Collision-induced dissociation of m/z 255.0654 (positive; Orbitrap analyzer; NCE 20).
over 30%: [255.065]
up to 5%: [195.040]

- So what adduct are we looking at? [M+H]+
- Empirical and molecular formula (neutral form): C15H10O4
- Precursor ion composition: C15H11O4+
